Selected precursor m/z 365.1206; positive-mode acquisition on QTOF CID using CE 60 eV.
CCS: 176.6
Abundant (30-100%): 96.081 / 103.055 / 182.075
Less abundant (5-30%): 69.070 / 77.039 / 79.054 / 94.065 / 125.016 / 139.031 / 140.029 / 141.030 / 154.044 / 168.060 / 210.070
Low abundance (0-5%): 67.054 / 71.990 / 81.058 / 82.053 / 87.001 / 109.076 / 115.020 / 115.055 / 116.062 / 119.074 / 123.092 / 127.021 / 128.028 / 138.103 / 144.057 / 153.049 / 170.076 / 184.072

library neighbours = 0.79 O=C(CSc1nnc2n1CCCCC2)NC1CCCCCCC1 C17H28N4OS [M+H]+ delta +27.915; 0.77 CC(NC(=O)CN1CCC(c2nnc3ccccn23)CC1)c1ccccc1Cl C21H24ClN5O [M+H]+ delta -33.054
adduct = [M+H]+
formula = C17H21ClN4OS
precursor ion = C17H22ClN4OS+
fragments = 182.075 C8H12N3S+; 139.031 C8H8Cl+; 103.055 C8H7+
diagnostic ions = 125.016 = chlorobenzyl; 77.039 = phenyl
smiles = O=C(CSc1nnc2n1CCCCC2)NCCc1ccc(Cl)cc1
